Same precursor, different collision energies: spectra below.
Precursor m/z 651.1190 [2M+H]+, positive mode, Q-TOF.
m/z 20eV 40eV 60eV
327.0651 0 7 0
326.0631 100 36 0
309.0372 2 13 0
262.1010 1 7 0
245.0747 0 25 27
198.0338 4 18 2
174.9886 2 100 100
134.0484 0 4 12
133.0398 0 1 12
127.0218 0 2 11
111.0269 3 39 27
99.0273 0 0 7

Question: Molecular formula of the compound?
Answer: C13H15N3O3S2
Question: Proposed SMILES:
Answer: CCc1ccc(S(=O)(=O)Nc2cccc(NC(N)=O)c2)s1
